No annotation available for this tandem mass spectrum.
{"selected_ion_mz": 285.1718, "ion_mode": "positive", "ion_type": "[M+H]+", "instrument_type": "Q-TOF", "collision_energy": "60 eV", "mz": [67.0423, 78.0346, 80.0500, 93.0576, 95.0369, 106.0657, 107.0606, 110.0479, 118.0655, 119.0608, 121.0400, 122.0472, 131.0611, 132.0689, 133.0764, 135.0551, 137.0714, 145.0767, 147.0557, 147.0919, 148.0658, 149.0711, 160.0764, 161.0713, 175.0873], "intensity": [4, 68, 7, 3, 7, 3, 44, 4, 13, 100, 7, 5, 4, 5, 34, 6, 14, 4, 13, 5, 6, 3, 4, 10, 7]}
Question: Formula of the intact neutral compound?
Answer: C16H20N4O
Question: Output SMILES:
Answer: COc1cccnc1N1CCC(CNc2ccccn2)C1
Question: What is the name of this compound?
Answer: N-{[1-(3-methoxypyridin-2-yl)pyrrolidin-3-yl]methyl}pyridin-2-amine
